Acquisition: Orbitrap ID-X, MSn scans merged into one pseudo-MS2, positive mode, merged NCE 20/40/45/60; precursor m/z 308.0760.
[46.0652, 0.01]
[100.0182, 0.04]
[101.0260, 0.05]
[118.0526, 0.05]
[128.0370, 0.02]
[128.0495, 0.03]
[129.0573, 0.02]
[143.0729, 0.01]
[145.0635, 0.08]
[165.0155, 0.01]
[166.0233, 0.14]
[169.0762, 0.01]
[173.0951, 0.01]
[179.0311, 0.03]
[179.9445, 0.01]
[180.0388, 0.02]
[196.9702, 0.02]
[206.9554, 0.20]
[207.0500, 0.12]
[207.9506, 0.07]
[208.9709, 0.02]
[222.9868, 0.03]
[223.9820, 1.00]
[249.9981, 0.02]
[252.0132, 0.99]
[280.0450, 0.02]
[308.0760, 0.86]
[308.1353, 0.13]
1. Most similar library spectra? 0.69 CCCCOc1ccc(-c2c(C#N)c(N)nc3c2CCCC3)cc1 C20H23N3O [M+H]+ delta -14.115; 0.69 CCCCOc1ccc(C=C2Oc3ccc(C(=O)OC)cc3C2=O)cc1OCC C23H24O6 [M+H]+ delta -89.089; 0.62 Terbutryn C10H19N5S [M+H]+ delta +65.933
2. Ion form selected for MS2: [M+H]+
3. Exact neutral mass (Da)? 307.0684
4. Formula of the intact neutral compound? C14H18BrN3
5. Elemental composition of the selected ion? C14H19BrN3+
6. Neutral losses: C4H8 (butene) to 252.0132
7. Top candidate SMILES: CCCCN(CC)c1ncnc2ccc(Br)cc12
